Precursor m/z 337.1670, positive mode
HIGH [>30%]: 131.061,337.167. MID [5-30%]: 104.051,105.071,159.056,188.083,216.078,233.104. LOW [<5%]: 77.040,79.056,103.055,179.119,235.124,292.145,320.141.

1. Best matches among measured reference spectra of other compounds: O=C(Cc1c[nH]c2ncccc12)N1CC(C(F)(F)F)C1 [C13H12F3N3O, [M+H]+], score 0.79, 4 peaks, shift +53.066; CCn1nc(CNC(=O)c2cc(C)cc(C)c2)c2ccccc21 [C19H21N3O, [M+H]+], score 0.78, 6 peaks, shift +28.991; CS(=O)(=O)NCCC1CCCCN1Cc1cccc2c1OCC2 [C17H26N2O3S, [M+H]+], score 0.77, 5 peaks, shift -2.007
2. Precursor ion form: [M+H]+
3. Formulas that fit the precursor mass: C19H20N4O2 (+3.3 ppm), C9H18F2N10O2 (+4.5 ppm), C16H26F2O3S (+7.9 ppm); 41 CHNOPSFCl formulas within 10 ppm
4. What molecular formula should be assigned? C19H20N4O2
5. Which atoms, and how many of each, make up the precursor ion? C19H21N4O2+
6. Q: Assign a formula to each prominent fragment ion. 233.104 C11H13N4O2+; 131.061 C8H7N2+; 105.071 C8H9+
7. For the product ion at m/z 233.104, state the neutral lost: C8H8
8. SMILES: c1ccc2c(CC(=O)N(CC(N)=O)C(C)c3ccccc3)c[nH]c2n1
9. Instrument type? Bruker timsTOF Pro 2
10. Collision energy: stepped 20/40/60 eV
11. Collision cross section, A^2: 183.7
